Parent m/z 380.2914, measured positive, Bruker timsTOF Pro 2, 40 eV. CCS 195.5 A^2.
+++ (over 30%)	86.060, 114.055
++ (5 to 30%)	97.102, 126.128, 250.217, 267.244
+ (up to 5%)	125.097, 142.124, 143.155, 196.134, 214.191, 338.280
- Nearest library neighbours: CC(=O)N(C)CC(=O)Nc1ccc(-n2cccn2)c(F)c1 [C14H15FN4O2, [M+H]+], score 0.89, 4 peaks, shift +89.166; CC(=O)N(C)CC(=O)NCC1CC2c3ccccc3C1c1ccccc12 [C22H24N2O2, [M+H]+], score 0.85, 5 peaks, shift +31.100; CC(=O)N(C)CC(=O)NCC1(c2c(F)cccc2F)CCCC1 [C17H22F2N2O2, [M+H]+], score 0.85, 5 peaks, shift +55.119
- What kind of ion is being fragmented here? [M+H]+
- Empirical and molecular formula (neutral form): C21H37N3O3
- Determine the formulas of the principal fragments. 267.244 C16H31N2O+, 114.055 C5H8NO2+, 86.060 C4H8NO+
- Structure, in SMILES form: C1CC(CNC(=O)CN(C)C(C)=O)CCC1CNC(=O)C1CCC(C)CC1
